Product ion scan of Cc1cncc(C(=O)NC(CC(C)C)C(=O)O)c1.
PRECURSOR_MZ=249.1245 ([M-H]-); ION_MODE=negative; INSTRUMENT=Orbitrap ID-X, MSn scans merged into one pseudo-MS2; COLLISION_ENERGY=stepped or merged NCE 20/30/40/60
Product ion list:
44.998: 2 [CHO2-] / 66.035: 6 [C4H4N-] / 82.066: 2 [C5H8N-] / 92.051: 100 [C6H6N-] / 120.046: 3 [C7H6NO-] / 122.061: 4 [C7H8NO-] / 146.049: 3 [C8H6N2O-] / 203.119: 4 [C12H15N2O-] / 205.134: 81 [C12H17N2O-] / 249.124: 37 [C13H17N2O3-]
